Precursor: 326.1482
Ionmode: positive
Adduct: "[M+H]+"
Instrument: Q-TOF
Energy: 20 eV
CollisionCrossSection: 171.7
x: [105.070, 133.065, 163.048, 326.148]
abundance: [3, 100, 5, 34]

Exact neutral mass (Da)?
325.1402
Which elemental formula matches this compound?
C16H18F3N3O
Fragment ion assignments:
163.048 C6H6F3N2+, 133.065 C9H9O+
Can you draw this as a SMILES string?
c1ccc(C(=O)N(C)Cc2nccn2CC(F)(F)F)c(C)c1C
